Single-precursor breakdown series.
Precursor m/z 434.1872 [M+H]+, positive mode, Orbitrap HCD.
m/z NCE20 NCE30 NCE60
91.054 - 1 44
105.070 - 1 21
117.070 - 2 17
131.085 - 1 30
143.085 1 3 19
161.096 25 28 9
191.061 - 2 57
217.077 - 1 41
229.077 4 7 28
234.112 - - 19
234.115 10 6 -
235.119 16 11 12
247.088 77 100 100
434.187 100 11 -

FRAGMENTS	229.077 C13H10FN2O+, 217.077 C12H10FN2O+, 191.061 C10H8FN2O+, 161.096 C11H13O+, 143.085 C11H11+, 131.085 C10H11+, 117.070 C9H9+, 105.070 C8H9+
FORMULA	C25H24FN3O3
SMILES	O=C(N1CC(n2nc(-c3cccc(F)c3)ccc2=O)C1)C1(c2ccccc2)CCOCC1
